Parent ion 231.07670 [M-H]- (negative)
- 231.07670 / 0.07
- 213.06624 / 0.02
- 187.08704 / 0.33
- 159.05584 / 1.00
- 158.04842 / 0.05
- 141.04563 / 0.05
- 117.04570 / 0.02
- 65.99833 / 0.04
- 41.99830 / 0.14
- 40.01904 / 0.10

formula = C12H12N2O3
fragments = 187.08704 C11H11N2O-, 159.05584 C9H7N2O-, 158.04842 C9H6N2O-, 141.04563 C9H5N2-, 41.99830 CNO-
smiles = Cc1nc2ccccc2c(=O)n1C(C)C(=O)O
instrument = Orbitrap ID-X, MSn scans merged into one pseudo-MS2
collision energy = stepped or merged NCE 15/20/40/60
